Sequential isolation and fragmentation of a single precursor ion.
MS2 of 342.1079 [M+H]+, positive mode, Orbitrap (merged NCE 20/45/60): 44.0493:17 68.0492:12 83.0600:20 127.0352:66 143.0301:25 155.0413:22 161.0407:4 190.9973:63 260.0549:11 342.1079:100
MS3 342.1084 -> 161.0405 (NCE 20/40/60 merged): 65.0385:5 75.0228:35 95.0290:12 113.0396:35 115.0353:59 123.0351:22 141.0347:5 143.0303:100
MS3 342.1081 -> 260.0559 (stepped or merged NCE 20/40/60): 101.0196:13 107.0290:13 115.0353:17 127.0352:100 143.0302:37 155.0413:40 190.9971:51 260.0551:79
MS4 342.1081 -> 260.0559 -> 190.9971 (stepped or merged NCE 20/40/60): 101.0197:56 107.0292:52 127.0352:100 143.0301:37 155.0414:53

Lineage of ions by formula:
C15H18F2N3O2S+ -(C4H6N2)-> C11H12F2NO2S+ -(C4H7N)-> C7H5F2O2S+
Top-ranked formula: C15H17F2N3O2S
Translate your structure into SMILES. Cc1cnn(C2CCN(S(=O)(=O)c3cc(F)c(C)cc3F)C2)c1
